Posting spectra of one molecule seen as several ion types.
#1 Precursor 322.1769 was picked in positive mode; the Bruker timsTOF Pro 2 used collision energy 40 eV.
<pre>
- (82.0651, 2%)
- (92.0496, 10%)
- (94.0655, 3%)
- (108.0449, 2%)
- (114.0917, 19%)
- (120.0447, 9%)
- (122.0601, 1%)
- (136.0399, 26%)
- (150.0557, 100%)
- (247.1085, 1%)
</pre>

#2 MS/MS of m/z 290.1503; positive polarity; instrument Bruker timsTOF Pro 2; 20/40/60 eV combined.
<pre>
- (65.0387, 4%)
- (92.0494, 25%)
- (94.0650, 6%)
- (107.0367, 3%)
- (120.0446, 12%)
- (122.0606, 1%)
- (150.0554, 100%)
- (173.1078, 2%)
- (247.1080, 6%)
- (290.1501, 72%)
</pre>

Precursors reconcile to 321.1696 from 322.1769 as [M+H]+, 321.1692 from 290.1503 as [M+H-CH3OH]+.
Elemental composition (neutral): C16H23N3O4
Assign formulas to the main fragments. from the [M+H-CH3OH]+ precursor, 247.1080 C13H15N2O3+, 150.0554 C8H8NO2+, 120.0446 C7H6NO+, 94.0650 C6H8N+, 92.0494 C6H6N+
Assigned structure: CNC(=O)C1(COC)CCCN1C(=O)c1ccc(C)nc1OC
